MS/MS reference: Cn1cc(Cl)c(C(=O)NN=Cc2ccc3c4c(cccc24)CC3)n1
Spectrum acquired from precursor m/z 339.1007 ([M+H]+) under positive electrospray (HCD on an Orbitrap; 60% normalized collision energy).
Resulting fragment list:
143.0004 100 C5H4ClN2O+; 150.0911 5; 152.0618 18 C12H8+; 153.0697 37 C12H9+; 171.0803 14; 180.0806 51 C13H10N+; 181.0759 23 C12H9N2+
